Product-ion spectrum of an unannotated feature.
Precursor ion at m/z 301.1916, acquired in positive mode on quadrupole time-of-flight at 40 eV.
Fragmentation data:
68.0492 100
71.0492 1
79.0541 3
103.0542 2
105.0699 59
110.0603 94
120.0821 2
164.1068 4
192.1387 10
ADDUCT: [M+H]+
FORMULA: C18H24N2O2
SMILES: Cc1noc(C)c1CN(CCc1ccccc1)C1CCOC1
